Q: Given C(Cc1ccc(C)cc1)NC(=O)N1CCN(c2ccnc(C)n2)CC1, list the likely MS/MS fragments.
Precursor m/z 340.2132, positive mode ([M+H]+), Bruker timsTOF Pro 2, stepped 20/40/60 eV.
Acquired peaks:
S (above 30% of base peak) at m/z 136.0877 [C7H10N3+]	179.1298 [C9H15N4+]	340.2132 [C19H26N5O+].
M (5-30%) at m/z 95.0609 [C5H7N2+]	109.0768 [C6H9N2+]	110.0720 [C5H8N3+]	119.0861 [C9H11+]	122.0720 [C6H8N3+]	162.1029 [C9H12N3+]	205.1089 [C10H13N4O+].
W (below 5%) at m/z 93.0453 [C5H5N2+]	123.0797.
CCS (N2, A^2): 183.6
